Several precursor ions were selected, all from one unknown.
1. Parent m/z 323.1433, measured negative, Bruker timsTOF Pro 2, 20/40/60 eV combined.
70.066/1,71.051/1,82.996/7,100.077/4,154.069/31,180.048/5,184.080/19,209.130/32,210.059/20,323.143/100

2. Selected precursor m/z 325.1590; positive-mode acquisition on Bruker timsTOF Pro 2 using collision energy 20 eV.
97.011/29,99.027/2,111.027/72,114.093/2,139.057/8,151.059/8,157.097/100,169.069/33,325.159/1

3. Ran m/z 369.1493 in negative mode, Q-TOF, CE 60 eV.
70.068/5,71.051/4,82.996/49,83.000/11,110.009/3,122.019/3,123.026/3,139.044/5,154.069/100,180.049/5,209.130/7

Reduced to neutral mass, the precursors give 324.1506 from 323.1433 as [M-H]-, 324.1517 from 325.1590 as [M+H]+, 324.1511 from 369.1493 as [M+HCOO]-.
formula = C16H24N2O3S
fragments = from the [M+HCOO]- precursor, 209.130 C11H17N2O2-; 180.049 C9H10NOS-; 154.069 C8H12NS-; 82.996 C4H3S-; 70.068 C4H8N-
smiles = CC(C)(CO)C(NC(=O)NC1CC2CCC1O2)c1cccs1
